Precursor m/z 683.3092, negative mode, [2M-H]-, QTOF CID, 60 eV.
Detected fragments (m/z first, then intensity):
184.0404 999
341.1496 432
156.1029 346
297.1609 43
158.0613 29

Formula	C19H22N2O4
Precursor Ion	C38H43N4O8-
Fragments	341.1496 C19H21N2O4-, 297.1609 C18H21N2O2-, 184.0404 C11H6NO2-, 156.1029 C8H14NO2-
Smiles	O=C(O)CCC1CCCN(C(=O)Cn2ccc(=O)c3ccccc32)C1
